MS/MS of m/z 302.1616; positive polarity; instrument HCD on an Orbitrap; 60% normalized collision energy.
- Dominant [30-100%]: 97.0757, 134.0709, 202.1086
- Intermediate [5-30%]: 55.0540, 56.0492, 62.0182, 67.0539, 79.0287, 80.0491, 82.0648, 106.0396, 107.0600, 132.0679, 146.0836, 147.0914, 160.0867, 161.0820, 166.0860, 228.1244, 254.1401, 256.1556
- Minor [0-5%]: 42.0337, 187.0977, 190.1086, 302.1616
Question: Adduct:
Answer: [M+H]+
Question: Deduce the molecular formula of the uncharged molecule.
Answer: C15H19N5O2
Question: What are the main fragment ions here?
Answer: 256.1556 C14H18N5+; 228.1244 C12H14N5+; 202.1086 C10H12N5+; 134.0709 C7H8N3+; 106.0396 C5H4N3+; 97.0757 C5H9N2+; 82.0648 C5H8N+; 79.0287 C4H3N2+
